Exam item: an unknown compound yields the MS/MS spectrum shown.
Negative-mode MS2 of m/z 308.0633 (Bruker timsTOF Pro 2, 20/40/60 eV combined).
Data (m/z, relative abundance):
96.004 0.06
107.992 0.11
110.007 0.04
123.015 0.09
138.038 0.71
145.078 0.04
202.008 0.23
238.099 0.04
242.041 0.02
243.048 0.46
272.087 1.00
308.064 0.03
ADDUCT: [M-H]-
FORMULA: C14H16ClN3OS
SMILES: N(CC)(Cc1ccc(Cl)s1)C(=O)c1cc(C2CC2)[nH]n1
NAME: N-[(5-chlorothiophen-2-yl)methyl]-5-cyclopropyl-N-ethyl-1H-pyrazole-3-carboxamide
